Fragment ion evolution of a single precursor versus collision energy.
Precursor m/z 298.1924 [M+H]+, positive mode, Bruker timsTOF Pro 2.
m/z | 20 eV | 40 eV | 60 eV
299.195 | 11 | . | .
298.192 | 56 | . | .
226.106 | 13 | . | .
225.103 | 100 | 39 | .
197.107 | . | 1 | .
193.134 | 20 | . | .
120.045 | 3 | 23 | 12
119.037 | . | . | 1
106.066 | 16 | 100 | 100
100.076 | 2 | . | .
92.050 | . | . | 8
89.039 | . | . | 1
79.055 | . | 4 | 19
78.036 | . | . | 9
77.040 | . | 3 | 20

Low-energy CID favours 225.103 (C14H13N2O+), whereas high-energy CID favours 106.066 (C7H8N+).
{"fragments": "225.103 C14H13N2O+; 193.134 C11H17N2O+; 120.045 C7H6NO+; 106.066 C7H8N+; 79.055 C6H7+; 77.040 C6H5+", "formula": "C18H23N3O", "smiles": "CCN(CC)C(=O)c1ccc(NCc2cccnc2C)cc1"}
